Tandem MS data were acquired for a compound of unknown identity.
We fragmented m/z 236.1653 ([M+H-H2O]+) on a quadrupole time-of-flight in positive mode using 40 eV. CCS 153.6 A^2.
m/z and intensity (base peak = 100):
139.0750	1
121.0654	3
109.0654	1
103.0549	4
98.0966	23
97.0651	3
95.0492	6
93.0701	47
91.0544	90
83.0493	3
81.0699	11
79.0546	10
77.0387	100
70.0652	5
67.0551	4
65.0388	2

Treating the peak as [M+H-H2O]+ leaves a neutral of 236.1653 + 17.0033 = 253.1686 Da.
Considering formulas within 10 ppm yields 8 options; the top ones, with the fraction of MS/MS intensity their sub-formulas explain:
C7H23N7OS +0.4 ppm, 17%
C11H24FNO4 -1.4 ppm, 12%
C14H23NO3 +3.1 ppm, 100%
C8H24N5O2P +7.2 ppm, 16%
C7H20FN7O2 +9.2 ppm, 18%
The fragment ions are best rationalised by C14H23NO3 (delta +3.1 ppm, RDBE 4).
Main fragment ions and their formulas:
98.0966 C6H12N+, loss of C8H10O2
95.0492 C6H7O+, loss of C8H15NO
93.0701 C7H9+, loss of C7H13NO2
91.0544 C7H7+, loss of C7H15NO2
81.0699 C6H9+, loss of C8H13NO2
79.0546 C6H7+, loss of C8H15NO2
77.0387 C6H5+, loss of C8H17NO2
Note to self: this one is CN(CC1(CO)CC1)C(=O)C1CC12CCOCC2, C14H23NO3.
